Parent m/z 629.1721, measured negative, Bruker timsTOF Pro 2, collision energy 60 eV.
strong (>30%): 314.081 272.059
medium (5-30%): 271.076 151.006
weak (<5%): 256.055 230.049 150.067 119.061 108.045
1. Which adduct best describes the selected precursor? [2M-H]-
2. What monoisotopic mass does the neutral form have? 315.0887
3. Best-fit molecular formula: C15H14ClN5O
4. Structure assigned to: 2-[3-(2-amino-6-hydroxypyrimidin-4-yl)pyrrolidin-1-yl]-5-chlorobenzonitrile
5. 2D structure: N#Cc1cc(Cl)ccc1N1CCC(c2cc(O)nc(N)n2)C1
